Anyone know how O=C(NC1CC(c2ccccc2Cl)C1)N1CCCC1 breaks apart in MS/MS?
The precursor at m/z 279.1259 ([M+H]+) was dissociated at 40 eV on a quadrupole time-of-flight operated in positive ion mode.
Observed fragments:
[72.0817, 6] [98.0609, 23] [115.0551, 16] [125.0160, 41] [127.0549, 7] [128.0631, 20] [129.0707, 64] [130.0783, 100] [137.0161, 4] [150.0237, 3] [165.0473, 22]
